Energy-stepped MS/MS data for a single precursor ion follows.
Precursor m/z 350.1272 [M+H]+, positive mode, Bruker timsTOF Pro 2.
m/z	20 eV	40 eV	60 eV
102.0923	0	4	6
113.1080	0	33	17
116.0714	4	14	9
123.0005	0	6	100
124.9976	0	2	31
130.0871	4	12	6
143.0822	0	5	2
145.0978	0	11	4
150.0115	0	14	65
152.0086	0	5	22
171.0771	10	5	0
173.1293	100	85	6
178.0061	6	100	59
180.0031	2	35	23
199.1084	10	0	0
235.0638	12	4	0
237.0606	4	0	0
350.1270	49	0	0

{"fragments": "235.0638 C12H12ClN2O+, 178.0061 C9H5ClNO+, 173.1293 C8H17N2O2+, 150.0115 C8H5ClN+, 145.0978 C6H13N2O2+, 130.0871 C6H12NO2+, 116.0714 C5H10NO2+, 113.1080 C6H13N2+", "formula": "C17H20ClN3O3", "smiles": "COC(=O)CN1CCCN(C(=O)c2cc3ccc(Cl)cc3[nH]2)CC1", "name": "methyl 2-[4-(6-chloro-1H-indole-2-carbonyl)-1,4-diazepan-1-yl]acetate"}
